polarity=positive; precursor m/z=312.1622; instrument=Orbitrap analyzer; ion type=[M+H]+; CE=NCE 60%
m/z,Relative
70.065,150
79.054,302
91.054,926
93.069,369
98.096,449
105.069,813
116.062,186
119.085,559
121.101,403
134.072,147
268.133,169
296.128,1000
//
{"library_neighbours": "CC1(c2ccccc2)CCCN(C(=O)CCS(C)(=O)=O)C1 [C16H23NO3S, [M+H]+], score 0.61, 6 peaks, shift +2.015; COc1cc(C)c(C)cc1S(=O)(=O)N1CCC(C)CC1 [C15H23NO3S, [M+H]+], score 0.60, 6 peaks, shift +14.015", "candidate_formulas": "C11H26ClN5OS (+0.8 ppm), C16H25NO3S (-1.9 ppm), C9H22FN7O2S (+3.1 ppm), C9H25N7OS2 (-4.1 ppm); 11 CHNOPSFCl formulas within 5 ppm", "formula": "C16H25NO3S", "smiles": "c1(S(=O)(=O)N2CCCCCC2)cc(C)c(OC)c(C)c1C"}
